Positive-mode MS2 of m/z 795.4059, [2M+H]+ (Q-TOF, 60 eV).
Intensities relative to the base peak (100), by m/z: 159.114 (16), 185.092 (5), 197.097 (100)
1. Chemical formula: C22H27N3O4
2. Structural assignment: CNC(=O)CC1CN(C(=O)NCc2ccc(-c3cccc(OC)c3)cc2)CC1O
